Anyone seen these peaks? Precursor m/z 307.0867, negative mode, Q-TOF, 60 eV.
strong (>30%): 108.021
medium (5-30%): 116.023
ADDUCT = [M-H]-
CANDIDATE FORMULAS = C13H16N4O3S (-1.1 ppm), C9H12N10OS (+7.6 ppm), C8H14ClFN8O2 (+8.9 ppm), C20H17ClO (-9.1 ppm); 57 CHNOPSFCl formulas within 10 ppm
FORMULA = C13H16N4O3S
GROUPS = amide; sulfone; pyridine; pyrazole
SMILES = CCS(=O)(=O)CCn1ccc(NC(=O)c2cccnc2)n1
